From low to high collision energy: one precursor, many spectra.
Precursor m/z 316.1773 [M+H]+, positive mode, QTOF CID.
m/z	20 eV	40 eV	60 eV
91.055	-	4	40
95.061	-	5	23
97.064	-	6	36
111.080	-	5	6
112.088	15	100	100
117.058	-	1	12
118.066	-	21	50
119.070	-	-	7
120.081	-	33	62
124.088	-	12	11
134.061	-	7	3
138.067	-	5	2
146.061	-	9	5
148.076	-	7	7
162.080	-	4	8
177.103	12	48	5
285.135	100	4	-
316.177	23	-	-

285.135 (C15H17N4O2+) dominates at low energy and 112.088 (C5H10N3+) at high energy.
Question: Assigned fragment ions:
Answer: 285.135 C15H17N4O2+; 177.103 C10H13N2O+; 124.088 C6H10N3+; 120.081 C8H10N+; 118.066 C8H8N+; 117.058 C8H7N+; 112.088 C5H10N3+; 95.061 C5H7N2+
Question: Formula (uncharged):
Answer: C16H21N5O2
Question: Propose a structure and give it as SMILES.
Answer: CNC(=O)c1cccc(NCC(=O)Nc2cc(C)nn2C)c1C
